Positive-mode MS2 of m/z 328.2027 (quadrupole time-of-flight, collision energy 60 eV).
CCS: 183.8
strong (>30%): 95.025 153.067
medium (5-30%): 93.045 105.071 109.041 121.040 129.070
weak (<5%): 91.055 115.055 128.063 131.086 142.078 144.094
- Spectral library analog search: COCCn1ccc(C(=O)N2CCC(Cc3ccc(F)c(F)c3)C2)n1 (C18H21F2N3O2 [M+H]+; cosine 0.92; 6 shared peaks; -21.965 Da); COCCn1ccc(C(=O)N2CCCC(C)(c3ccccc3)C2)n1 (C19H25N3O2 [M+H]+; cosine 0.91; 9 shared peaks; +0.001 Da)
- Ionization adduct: [M+H]+
- What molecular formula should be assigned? C19H25N3O2
- What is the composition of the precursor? C19H26N3O2+
- Predicted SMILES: COCCn1ccc(C(=O)N2CCC(C)(c3ccc(C)cc3)C2)n1
